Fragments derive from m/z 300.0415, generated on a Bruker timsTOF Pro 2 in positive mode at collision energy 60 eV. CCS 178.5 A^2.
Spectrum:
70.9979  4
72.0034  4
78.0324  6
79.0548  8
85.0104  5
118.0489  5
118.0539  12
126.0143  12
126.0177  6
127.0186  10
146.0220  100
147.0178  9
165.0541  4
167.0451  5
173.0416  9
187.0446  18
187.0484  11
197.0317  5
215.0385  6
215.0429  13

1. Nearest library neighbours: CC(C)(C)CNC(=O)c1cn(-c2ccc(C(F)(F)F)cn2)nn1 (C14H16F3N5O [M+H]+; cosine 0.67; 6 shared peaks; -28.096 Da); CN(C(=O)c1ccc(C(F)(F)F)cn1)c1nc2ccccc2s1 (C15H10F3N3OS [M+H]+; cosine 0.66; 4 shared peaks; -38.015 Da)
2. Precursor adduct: [M+H-CH3OH]+
3. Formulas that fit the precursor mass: C13H12F3N3O2S (+0.6 ppm), C10H20Cl2N3O3P (-4.5 ppm), C10H19ClNO7P (+5.1 ppm), C7H14F5N3O4S (-6.3 ppm), C9H8F3N9S (+8.7 ppm); 83 CHNOPSFCl formulas within 10 ppm
4. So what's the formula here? C13H12F3N3O2S
5. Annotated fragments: 146.0220 C6H3F3N+; 126.0143 C6H2F2N+; 78.0324 C5H4N+
6. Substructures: amide, methoxy, pyridine, thiazole, trifluoromethyl
7. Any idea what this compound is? 2-(methoxymethyl)-4-methyl-N-[4-(trifluoromethyl)pyridin-2-yl]-1,3-thiazole-5-carboxamide
8. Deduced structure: COCc1nc(C)c(C(=O)Nc2cc(C(F)(F)F)ccn2)s1
